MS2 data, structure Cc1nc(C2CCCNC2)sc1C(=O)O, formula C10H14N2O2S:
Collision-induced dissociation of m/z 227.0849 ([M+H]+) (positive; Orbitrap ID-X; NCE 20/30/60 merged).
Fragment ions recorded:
strong (>30%): 227.085 [C10H15N2O2S+] 198.058 [C9H12NO2S+]
medium (5-30%): 156.011 [C6H6NO2S+] 157.019 [C6H7NO2S+] 70.065 [C4H8N+] 170.027 [C7H8NO2S+] 44.049 [C2H6N+] 112.021 [C5H6NS+] 184.043 [C8H10NO2S+]
weak (<5%): 154.068 [C8H12NS+] 113.029 [C5H7NS+] 100.021 [C4H6NS+] 128.016 [C5H6NOS+] 183.035 [C8H9NO2S+] 73.010 158.027 [C6H8NO2S+]
